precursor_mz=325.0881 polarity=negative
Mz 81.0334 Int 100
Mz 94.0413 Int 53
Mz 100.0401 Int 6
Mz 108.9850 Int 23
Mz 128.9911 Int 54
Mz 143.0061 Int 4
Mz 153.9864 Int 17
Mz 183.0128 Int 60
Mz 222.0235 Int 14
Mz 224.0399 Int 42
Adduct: [M-H]-
Neutral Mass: 326.0946
Formula: C14H16ClFN4O2
Fragments: 224.0399 C10H8ClFN3-, 222.0235 C10H6ClFN3-, 143.0061 C7H5ClF-, 128.9911 C6H3ClF-, 108.9850 C6H2Cl-, 100.0401 C4H6NO2-, 94.0413 C4H4N3-
Smiles: CC(CO)NC(=O)Nc1ccnn1Cc1ccc(Cl)c(F)c1
Instrument: Bruker timsTOF Pro 2
Collision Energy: 40 eV
Ccs: 174.9
